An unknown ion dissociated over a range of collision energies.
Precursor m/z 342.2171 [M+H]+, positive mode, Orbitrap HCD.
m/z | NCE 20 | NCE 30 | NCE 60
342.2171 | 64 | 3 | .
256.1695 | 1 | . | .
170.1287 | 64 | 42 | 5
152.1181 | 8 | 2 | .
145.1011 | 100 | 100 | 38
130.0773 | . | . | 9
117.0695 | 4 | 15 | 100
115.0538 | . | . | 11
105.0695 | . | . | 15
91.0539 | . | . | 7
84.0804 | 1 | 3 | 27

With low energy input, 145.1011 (C11H13+) is the prominent product ion; with high energy input, 117.0695 (C9H9+) is.
- Neutral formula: C20H27N3O2
- Molecular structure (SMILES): Cc1ccccc1C1(C(=O)N2CCCC(N3CCNC3=O)C2)CCC1
